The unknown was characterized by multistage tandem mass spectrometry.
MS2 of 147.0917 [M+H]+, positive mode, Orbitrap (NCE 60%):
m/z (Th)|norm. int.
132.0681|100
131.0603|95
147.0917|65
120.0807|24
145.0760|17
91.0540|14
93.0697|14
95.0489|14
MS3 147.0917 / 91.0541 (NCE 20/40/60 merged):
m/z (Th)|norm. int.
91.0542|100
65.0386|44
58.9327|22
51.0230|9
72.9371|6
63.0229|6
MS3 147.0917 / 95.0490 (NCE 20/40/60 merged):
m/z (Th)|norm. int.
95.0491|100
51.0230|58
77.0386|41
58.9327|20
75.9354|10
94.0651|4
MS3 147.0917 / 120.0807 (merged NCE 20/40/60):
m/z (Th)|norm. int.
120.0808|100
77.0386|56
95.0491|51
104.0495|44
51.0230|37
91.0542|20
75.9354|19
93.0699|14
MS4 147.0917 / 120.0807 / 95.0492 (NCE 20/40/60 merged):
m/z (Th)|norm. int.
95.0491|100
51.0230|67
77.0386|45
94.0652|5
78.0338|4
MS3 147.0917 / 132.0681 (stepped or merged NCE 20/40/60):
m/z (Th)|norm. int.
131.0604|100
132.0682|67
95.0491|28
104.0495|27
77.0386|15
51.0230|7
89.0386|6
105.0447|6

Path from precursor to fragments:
C9H11N2+, minus C2H4N2 gives C7H7+
C9H11N2+, minus CHN gives C8H10N+
C9H11N2+, minus CH3 gives C8H8N2+
Q: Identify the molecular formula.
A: C9H10N2
Q: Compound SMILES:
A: Cc1cc2nc[nH]c2cc1C
Q: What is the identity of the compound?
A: 5,6-Dimethylbenzimidazole
